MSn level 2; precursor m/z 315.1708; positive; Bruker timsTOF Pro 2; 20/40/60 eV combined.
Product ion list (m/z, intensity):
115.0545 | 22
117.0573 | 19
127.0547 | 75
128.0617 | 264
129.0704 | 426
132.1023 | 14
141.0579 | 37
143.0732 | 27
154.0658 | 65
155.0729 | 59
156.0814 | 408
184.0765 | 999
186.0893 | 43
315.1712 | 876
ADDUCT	[M+H]+
NEUTRAL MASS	314.1630
FORMULA	C18H22N2O3
RDBE	9
SMILES	COCC1CN(C(=O)c2c(C)nc3ccccc3c2C)CCO1
NAME	3-[2-(methoxymethyl)morpholine-4-carbonyl]-2,4-dimethylquinoline
